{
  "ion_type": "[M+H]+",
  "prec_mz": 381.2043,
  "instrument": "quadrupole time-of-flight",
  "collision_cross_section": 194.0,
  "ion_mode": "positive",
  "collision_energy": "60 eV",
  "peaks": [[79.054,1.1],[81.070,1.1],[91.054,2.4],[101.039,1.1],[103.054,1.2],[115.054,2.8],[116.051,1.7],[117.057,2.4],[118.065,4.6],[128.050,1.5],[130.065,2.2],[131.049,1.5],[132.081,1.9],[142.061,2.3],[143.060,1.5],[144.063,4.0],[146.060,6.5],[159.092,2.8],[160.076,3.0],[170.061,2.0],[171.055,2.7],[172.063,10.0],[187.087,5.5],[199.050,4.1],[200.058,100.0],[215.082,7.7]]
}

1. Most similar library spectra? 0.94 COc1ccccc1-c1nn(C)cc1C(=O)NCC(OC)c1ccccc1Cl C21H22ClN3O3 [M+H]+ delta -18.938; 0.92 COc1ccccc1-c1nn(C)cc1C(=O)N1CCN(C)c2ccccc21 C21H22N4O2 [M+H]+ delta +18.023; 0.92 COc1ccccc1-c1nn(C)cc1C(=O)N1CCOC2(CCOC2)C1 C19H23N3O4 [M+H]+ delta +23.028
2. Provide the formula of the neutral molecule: C20H24N6O2
3. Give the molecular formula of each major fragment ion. 215.082 C12H11N2O2+; 199.050 C11H7N2O2+; 187.087 C11H11N2O+
4. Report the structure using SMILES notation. COc1ccccc1-c1nn(C)cc1C(=O)N1CCC(Cn2cncn2)CC1
